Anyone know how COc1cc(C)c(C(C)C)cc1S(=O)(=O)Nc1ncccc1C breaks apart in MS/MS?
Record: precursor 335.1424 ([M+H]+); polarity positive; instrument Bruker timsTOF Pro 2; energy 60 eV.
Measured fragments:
{"ions": [[77.039,34.4],[79.054,22.5],[80.050,16.3],[81.057,9.4],[91.042,6.8],[91.055,35.9],[93.070,8.6],[103.055,17.6],[105.070,100.0],[107.061,7.7],[108.069,24.4],[117.070,9.1],[121.065,7.9],[133.065,34.8],[149.097,9.7]]}
